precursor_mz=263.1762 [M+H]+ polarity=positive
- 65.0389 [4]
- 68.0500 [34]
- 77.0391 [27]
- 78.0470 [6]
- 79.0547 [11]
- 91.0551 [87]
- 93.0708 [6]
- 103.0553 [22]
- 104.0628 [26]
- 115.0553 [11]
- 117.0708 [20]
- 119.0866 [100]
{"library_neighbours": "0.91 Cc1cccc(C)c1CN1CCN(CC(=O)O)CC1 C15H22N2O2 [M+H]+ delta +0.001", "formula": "C15H22N2O2", "fragments": "119.0866 C9H11+, 117.0708 C9H9+, 115.0553 C9H7+, 104.0628 C8H8+, 103.0553 C8H7+, 91.0551 C7H7+, 77.0391 C6H5+, 68.0500 C4H6N+", "groups": "amide; methoxy; secondary amine; benzene ring; pyrrolidine", "smiles": "COC1CNCC1NC(=O)Cc1cc(C)ccc1C", "name": "2-(2,5-dimethylphenyl)-N-(4-methoxypyrrolidin-3-yl)acetamide", "instrument": "Bruker timsTOF Pro 2", "collision_energy": "60 eV", "ccs": "165.4"}
